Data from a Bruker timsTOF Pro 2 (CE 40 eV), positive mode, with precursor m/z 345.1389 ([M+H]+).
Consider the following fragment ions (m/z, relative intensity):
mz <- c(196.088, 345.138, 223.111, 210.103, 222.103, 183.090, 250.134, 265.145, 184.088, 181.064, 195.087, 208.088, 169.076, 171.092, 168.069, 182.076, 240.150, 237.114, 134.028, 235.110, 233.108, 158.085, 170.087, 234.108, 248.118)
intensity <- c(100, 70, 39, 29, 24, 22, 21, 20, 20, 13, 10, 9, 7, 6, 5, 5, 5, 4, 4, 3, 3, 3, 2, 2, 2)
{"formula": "C17H20N4O2S", "smiles": "Cc1cccc2c(N3CCC(NS(C)(=O)=O)CC3)c(C#N)cnc12"}
